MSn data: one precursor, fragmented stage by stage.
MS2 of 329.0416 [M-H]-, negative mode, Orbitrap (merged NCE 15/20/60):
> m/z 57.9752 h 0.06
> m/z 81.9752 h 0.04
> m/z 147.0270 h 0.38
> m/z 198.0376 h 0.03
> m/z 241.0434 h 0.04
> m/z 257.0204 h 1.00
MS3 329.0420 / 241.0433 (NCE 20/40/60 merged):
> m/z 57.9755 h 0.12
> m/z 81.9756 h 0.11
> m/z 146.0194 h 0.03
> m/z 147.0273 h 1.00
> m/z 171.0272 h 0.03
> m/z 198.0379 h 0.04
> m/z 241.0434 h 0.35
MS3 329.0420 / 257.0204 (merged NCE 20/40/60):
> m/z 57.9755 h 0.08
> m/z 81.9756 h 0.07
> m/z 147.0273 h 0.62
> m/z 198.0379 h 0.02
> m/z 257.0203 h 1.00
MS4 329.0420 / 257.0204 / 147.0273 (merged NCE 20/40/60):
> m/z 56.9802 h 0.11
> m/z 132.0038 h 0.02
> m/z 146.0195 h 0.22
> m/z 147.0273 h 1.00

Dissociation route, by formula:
C16H13N2O2S2-, minus C3H4O2 gives C13H9N2S2-
What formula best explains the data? C16H14N2O2S2
Q: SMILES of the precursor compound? Cc1ccc(-c2csc3ncnc(SCCC(=O)O)c23)cc1
Proper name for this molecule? TTP 22
